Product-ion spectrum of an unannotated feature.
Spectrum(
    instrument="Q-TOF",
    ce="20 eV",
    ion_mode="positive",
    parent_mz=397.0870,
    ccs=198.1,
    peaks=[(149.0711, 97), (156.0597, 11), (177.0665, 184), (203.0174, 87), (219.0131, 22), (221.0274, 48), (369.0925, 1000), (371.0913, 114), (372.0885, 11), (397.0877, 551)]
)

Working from [M+H]+: M = 397.0870 - 1.0073 = 396.0797 Da.
Entry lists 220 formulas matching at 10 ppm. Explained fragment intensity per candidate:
C18H21O6PS +0.2 ppm, 92%
C11H17ClN6O8 +0.2 ppm, 92%
C19H21ClO5S -0.2 ppm, 92%
C15H11F3N6O4 +0.8 ppm, 92%
C17H17FN2O6S +1.5 ppm, 92%
C17H17FN2O6S or C18H21O6PS? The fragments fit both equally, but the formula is C17H17FN2O6S (+1.5 ppm, RDBE 10).
What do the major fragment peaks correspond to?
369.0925 C16H18FN2O5S+, loss of carbon monoxide (CO)
221.0274 C8H10FO4S+, loss of C9H8N2O2
203.0174 C8H8FO3S+, loss of C9H10N2O3
149.0711 C8H9N2O+, loss of C9H9FO5S
Give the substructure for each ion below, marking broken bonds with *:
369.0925 *Nc1cc(NS(=O)(=O)c2cc(OC)c(OC)cc2F)ccc1OC(*)C
221.0274 *S(=O)(=O)c1cc(OC)c(OC)cc1F
Here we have 2-fluoro-4,5-dimethoxy-N-(2-methyl-3-oxo-3,4-dihydro-2H-1,4-benzoxazin-6-yl)benzene-1-sulfonamide, C17H17FN2O6S, whose SMILES is COc1cc(F)c(S(=O)(=O)Nc2ccc3c(c2)NC(=O)C(C)O3)cc1OC.
